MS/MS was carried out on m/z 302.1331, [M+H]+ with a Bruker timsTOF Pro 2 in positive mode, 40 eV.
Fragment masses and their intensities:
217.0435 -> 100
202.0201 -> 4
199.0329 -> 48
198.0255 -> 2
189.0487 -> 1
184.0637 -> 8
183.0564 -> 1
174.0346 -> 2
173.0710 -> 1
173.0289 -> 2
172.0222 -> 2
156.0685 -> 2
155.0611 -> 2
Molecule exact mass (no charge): 301.1249. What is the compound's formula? C16H19N3OS. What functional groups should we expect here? urea; pyridine; thiophene. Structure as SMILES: CCN(C(=O)Nc1cccnc1-c1ccc(C)s1)C1CC1.
